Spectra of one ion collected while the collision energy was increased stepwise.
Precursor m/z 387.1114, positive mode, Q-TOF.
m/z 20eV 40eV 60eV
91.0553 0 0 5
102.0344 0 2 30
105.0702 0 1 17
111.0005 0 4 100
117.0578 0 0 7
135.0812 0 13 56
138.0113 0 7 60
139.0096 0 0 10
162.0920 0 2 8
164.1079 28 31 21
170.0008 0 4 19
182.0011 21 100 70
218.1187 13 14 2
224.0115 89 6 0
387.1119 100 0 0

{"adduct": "[M+H]+", "formula": "C20H19ClN2O4", "smiles": "COc1cccc2c1CCN(C(=O)CCn1c(=O)oc3cc(Cl)ccc31)C2"}
